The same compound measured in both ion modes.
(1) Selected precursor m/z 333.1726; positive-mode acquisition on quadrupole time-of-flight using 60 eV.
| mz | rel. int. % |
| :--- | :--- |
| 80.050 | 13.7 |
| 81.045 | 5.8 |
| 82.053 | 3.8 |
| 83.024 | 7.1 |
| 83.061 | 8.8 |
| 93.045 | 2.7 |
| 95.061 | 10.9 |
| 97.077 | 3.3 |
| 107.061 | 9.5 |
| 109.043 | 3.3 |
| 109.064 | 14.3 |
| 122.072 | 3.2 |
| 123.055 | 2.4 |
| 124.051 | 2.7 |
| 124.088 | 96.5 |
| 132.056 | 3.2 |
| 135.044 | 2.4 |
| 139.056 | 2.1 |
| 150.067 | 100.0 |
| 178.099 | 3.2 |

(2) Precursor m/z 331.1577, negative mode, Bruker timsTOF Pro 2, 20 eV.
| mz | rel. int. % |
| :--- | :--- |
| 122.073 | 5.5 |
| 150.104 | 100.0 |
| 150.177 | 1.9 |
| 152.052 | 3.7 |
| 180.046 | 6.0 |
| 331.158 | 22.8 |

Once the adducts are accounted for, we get 332.1653 from 333.1726 as [M+H]+; 332.1650 from 331.1577 as [M-H]-.
What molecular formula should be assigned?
C17H21FN4O2
Give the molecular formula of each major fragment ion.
from the [M+H]+ precursor, 109.064 C7H9O+; 109.043 C7H6F+; 83.061 C4H7N2+; 82.053 C4H6N2+; 81.045 C4H5N2+
Translate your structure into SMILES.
COc1cc(F)cc(CNC(=O)Nc2cc(C3CCC3)nn2C)c1
Identified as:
3-(3-cyclobutyl-1-methyl-1H-pyrazol-5-yl)-1-[(3-fluoro-5-methoxyphenyl)methyl]urea
